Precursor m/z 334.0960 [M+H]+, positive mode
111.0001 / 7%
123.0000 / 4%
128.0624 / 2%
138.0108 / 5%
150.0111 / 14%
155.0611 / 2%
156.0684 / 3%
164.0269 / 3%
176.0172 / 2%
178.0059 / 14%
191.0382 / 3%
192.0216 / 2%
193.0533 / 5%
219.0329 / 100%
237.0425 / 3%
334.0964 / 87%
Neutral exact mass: 333.0880
Elemental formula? C16H16ClN3O3
PRECURSOR_FORMULA: C16H17ClN3O3+
Determine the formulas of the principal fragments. 219.0329 C11H8ClN2O+, 193.0533 C10H10ClN2+, 191.0382 C10H8ClN2+, 111.0001 C6H4Cl+
Which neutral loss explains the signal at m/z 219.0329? C5H9NO2
Structure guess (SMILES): Cc1nn(-c2ccc(Cl)cc2)cc1C(=O)N(CC(=O)O)C1CC1
Instrument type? Bruker timsTOF Pro 2
Energy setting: stepped 20/40/60 eV
CCS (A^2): 179.7
